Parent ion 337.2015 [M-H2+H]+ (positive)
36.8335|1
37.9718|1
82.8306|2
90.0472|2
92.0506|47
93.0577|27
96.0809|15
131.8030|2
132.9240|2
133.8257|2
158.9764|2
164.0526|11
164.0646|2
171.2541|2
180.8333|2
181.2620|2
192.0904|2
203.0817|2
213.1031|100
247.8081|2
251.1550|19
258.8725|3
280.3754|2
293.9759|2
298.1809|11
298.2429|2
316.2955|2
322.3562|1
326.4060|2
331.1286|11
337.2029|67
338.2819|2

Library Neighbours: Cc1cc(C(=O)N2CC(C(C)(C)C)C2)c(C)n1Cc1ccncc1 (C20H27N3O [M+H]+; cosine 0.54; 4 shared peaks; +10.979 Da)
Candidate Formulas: C15H26F4N4 (+1.5 ppm), C17H32F2O2S (+2.3 ppm), C20H26N4O (-2.3 ppm); 24 CHNOPSFCl formulas within 10 ppm
Formula: C20H26N4O
Smiles: Cc1cc(C(=O)N2CCC3(CN(C)C3)C2)c(C)n1Cc1ccncc1
Name: 6-{2,5-dimethyl-1-[(pyridin-4-yl)methyl]-1H-pyrrole-3-carbonyl}-2-methyl-2,6-diazaspiro[3.4]octane
Instrument: Bruker timsTOF Pro 2
Collision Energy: 20/40/60 eV combined
Ccs: 152.0
